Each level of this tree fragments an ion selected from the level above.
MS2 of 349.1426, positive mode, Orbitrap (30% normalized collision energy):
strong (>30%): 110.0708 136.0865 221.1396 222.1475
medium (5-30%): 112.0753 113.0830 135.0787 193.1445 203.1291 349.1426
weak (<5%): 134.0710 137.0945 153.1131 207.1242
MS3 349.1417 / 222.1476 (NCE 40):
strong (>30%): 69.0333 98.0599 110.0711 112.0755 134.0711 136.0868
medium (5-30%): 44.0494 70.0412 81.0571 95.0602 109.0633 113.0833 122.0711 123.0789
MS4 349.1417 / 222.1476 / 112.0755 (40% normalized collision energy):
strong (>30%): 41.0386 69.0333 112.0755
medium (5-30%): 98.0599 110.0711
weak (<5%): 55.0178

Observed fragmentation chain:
C17H22ClN4O2+, minus C6H4ClO gives C11H18N4O+, minus C5H8N3 gives C6H10NO+
1. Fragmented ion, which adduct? [M+H]+
2. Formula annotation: C17H21ClN4O2
3. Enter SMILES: Cc1ccc(NCCNC(=O)C(C)(C)Oc2ccc(Cl)cc2)nn1
